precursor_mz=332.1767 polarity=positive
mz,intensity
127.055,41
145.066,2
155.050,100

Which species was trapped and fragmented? [M+H]+
What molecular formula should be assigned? C21H21N3O
Q: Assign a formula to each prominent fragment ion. 155.050 C11H7O+; 127.055 C10H7+
What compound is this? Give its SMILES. n1cccc(NC2CCN(C(=O)c3cccc4ccccc34)CC2)c1
Structure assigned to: N-[1-(naphthalene-1-carbonyl)piperidin-4-yl]pyridin-3-amine
MS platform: Bruker timsTOF Pro 2
Energy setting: 40 eV
CCS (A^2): 184.9
